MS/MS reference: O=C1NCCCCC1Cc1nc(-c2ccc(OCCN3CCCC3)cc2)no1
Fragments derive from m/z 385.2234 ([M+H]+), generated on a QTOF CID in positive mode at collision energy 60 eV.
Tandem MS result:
big peaks [over 30%]: 70.0655 [C4H8N+] / 98.0969 [C6H12N+]. mid-size peaks [5 to 30%]: 71.0733 [C4H9N+] / 84.0807 [C5H10N+] / 96.0804 [C6H10N+] / 126.0916 [C7H12NO+] / 154.0857. small peaks [up to 5%]: 68.0501 [C4H6N+] / 69.0702 [C5H9+] / 83.0869 [C6H11+].
